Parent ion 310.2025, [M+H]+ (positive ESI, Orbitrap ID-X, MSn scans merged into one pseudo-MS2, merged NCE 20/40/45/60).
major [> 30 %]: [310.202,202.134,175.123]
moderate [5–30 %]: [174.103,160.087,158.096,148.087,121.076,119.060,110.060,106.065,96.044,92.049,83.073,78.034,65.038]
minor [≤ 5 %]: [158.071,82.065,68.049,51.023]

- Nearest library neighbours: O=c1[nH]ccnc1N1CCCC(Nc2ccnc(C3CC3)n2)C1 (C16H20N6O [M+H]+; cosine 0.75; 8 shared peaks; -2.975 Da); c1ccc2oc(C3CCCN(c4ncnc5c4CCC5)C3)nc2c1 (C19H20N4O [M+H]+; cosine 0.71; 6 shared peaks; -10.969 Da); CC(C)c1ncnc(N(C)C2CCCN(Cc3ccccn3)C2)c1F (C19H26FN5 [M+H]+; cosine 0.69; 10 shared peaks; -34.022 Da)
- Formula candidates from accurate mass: C18H23N5 (-0.4 ppm), C10H27N7O2S (+1.7 ppm), C17H27NO4 (+3.9 ppm), C15H24FN5O (-4.1 ppm), C15H29F2NOS (+4.6 ppm); 7 CHNOPSFCl formulas within 5 ppm
- Elemental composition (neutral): C18H23N5
- Structure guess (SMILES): c1ccc(CN2CCCC(Nc3ncnc4c3CCC4)C2)nc1
- What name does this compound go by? N-{5H,6H,7H-CYCLOPENTA[D]PYRIMIDIN-4-YL}-1-[(PYRIDIN-2-YL)METHYL]PIPERIDIN-3-AMINE
